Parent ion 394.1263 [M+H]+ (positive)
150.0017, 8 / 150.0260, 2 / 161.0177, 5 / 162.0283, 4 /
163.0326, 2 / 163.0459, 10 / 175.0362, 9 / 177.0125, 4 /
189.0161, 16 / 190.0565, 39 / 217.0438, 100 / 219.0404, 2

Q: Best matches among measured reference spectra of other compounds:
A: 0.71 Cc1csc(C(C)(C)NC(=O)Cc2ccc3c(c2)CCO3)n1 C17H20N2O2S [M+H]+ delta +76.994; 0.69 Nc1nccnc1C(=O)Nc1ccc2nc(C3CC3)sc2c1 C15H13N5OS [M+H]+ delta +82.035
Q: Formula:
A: C18H23N3O3S2
Q: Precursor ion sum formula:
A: C18H24N3O3S2+
Q: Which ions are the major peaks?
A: 217.0438 C11H9N2OS+; 190.0565 C10H10N2S+; 177.0125 C8H5N2OS+; 163.0459 C9H9NS+; 161.0177 C8H5N2S+
Q: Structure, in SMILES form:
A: CCCS(=O)(=O)N1CCCC1C(=O)Nc1ccc2nc(C3CC3)sc2c1
Q: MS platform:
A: Bruker timsTOF Pro 2
Q: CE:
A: 60 eV
Q: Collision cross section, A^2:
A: 200.1
